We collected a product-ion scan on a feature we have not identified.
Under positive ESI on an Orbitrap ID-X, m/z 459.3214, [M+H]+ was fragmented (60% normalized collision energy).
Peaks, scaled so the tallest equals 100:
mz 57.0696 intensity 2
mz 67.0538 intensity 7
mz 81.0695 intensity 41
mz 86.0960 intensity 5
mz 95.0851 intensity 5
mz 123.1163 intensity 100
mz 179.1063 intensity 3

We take [M+H]+, so the intact neutral weighs 459.3214 - 1.0073 = 458.3141 Da.
Taking C27H42N2O4 from the 27 candidates at 5 ppm (-0.7 ppm error, RDBE 8).
Formulas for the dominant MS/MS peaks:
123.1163 C9H15+, loss of C18H28N2O4
95.0851 C7H11+, loss of C20H32N2O4
86.0960 C5H12N+, loss of C22H31NO4
81.0695 C6H9+, loss of C21H34N2O4
67.0538 C5H7+, loss of C22H36N2O4
Fragment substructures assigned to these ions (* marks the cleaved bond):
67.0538 *CCCCC*
It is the C27H42N2O4 compound drawn as CC12CCC(C(=O)NCCCCCNC(=O)C34CCC(C)(C(=O)C3)C4(C)C)(CC1=O)C2(C)C.
Stereochemistry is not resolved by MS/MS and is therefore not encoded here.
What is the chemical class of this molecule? Monoterpenoids
